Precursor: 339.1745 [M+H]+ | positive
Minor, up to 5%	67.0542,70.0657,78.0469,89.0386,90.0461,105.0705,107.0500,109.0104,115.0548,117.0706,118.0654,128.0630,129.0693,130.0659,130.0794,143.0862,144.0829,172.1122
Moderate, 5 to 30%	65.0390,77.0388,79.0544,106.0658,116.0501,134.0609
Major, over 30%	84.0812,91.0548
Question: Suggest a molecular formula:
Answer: C17H26N2O3S
Question: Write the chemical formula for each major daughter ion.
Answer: 134.0609 C8H8NO+; 116.0501 C8H6N+; 106.0658 C7H8N+; 91.0548 C7H7+; 84.0812 C5H10N+; 79.0544 C6H7+; 77.0388 C6H5+; 65.0390 C5H5+
Question: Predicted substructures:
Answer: amide, sulfonamide, benzene ring, piperidine
Question: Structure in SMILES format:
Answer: CC(C)CC(=O)NCc1cccc(S(=O)(=O)N2CCCCC2)c1
Question: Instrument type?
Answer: Bruker timsTOF Pro 2
Question: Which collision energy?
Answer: 60 eV
Question: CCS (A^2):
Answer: 172.6
